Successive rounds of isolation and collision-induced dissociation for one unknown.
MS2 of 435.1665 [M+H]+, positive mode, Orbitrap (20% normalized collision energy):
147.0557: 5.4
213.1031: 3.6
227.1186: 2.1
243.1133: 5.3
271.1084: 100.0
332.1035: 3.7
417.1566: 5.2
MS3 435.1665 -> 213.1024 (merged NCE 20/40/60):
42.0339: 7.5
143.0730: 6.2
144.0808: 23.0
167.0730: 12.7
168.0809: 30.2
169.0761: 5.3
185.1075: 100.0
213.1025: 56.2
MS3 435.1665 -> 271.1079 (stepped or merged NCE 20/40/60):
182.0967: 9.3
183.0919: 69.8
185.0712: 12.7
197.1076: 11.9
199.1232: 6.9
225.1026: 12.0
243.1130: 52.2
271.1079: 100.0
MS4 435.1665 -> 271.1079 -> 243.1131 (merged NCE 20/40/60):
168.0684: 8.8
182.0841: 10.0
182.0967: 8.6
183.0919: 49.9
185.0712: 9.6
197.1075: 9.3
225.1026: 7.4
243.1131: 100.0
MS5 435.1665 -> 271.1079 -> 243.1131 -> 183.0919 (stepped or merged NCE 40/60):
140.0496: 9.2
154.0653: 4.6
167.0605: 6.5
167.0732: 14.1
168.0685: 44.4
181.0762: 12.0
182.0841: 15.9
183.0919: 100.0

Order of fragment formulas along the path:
C23H23N4O5+ -(C10H10N2O4)-> C13H13N2O+
C23H23N4O5+ -(C8H8N2O2)-> C15H15N2O3+ -(CO)-> C14H15N2O2+ -(C2H4O2)-> C12H11N2+
Q: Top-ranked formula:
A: C23H22N4O5
Q: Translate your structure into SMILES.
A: CC1(C)NC2N(C1=O)c1ccccc1C2(O)CC(C(=O)O)n1cnc2ccccc2c1=O
Q: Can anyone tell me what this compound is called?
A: Tryptoquivaline Q
